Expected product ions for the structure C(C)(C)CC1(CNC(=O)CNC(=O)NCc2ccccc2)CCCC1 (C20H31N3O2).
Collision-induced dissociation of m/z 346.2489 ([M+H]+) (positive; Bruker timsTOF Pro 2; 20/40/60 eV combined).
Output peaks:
**Short, up to 5%** 239.1750 / 191.0813 / 75.0556
**Medium, 5 to 30%** 156.1750 / 97.1014 / 91.0546 / 83.0859
**Tall, over 30%** 213.1967
CCS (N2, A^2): 193.6
